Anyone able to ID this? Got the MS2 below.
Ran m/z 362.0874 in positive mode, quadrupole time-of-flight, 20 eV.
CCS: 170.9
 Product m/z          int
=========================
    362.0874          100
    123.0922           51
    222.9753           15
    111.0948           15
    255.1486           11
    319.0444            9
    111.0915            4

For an [M+H]+ ion, the uncharged species has mass 362.0874 - 1.0073 = 361.0801 Da.
Elemental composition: C17H20BrN3O, +3.2 ppm, RDBE 9.
Annotated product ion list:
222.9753 C10H8BrO+, loss of C7H13N3
123.0922 C7H11N2+, loss of C10H10BrNO
111.0915 C6H11N2+, loss of C11H10BrNO
Best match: [(6-bromo-2H-chromen-3-yl)methyl][(1,3,5-trimethyl-1H-pyrazol-4-yl)methyl]amine (C17H20BrN3O), SMILES n1c(C)c(CNCC2=Cc3cc(Br)ccc3OC2)c(C)n1C
